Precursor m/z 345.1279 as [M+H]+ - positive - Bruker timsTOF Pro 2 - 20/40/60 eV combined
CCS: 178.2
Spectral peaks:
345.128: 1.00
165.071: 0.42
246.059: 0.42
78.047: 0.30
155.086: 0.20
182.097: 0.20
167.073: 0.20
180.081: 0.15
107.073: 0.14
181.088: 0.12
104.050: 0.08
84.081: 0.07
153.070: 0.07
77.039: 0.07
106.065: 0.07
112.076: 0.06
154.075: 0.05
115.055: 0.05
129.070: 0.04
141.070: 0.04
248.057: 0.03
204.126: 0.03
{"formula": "C18H20N2O3S", "smiles": "O=C1CCCCN1Cc1cccc(NS(=O)(=O)c2ccccc2)c1"}
